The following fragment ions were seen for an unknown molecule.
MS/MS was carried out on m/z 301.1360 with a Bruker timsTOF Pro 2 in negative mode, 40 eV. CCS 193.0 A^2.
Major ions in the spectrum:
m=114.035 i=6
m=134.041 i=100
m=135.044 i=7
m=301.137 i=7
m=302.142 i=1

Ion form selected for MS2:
[M-H]-
Monoisotopic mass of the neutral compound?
302.1431
Which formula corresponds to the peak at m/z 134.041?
C8H5FN-
Predicted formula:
C17H19FN2O2
Candidate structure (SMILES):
O=C(NCC12CCCC1OCC2)c1cc2c(F)cccc2[nH]1
